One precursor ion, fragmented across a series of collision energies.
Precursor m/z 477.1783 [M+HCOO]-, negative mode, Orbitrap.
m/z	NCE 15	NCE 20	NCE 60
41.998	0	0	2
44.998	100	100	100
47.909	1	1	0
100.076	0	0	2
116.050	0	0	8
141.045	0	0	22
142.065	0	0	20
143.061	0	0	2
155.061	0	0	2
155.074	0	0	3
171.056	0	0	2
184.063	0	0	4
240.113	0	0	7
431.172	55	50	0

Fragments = 431.172 C24H23N4O4-, 142.065 C10H8N-, 141.045 C9H5N2-, 44.998 CHO2-
Formula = C24H24N4O4
Smiles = c1ccc2cc(-c3nnc(CC(C)C)o3)n(CC(=O)NCc3ccc4c(c3)OCO4)c2c1
